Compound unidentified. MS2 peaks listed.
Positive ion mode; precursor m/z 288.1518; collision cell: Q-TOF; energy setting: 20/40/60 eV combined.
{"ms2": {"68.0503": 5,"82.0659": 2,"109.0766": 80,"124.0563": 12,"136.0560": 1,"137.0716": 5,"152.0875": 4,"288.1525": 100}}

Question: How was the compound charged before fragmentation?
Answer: [M+H]+
Question: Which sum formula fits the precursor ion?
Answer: C16H19FN3O+
Question: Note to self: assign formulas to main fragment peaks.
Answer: 152.0875 C9H11FN+, 137.0716 C7H9N2O+, 124.0563 C7H7FN+, 68.0503 C4H6N+
Question: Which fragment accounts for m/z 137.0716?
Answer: C7H9N2O+
Question: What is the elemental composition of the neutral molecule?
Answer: C16H18FN3O
Question: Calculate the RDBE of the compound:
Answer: 9
Question: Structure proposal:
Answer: Cc1nn(C)cc1CC(=O)N1CCCc2c(F)cccc21
Question: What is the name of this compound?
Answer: 2-(1,3-dimethyl-1H-pyrazol-4-yl)-1-(5-fluoro-1,2,3,4-tetrahydroquinolin-1-yl)ethan-1-one
